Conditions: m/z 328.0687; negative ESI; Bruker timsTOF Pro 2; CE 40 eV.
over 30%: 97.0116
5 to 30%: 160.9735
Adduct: [M-H]-
Formula: C14H19NO4S2
Precursor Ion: C14H18NO4S2-
Fragments: 160.9735 C5H5O2S2-; 97.0116 C5H5S-
Smiles: Cc1csc(S(=O)(=O)N2C(C(=O)O)CC3CCCCC32)c1
